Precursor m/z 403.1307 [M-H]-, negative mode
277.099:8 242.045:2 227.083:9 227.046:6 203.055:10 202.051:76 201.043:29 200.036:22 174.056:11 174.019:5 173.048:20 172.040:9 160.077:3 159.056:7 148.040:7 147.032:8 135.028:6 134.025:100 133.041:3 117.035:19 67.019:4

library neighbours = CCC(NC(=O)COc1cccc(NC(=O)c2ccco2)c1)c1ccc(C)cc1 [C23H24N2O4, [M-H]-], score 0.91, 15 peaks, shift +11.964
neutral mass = 404.1372
formula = C23H20N2O5
fragments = 277.099 C17H13N2O2-; 227.083 C13H11N2O2-; 202.051 C11H8NO3-; 200.036 C11H6NO3-; 174.056 C10H8NO2-; 172.040 C10H6NO2-; 134.025 C7H4NO2-; 117.035 C8H5O-
groups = amide, benzene ring, furan
smiles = CC(NC(=O)COc1cccc(NC(=O)c2ccco2)c1)c1cc2ccccc2o1
instrument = Bruker timsTOF Pro 2
collision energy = 40 eV
ccs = 196.2
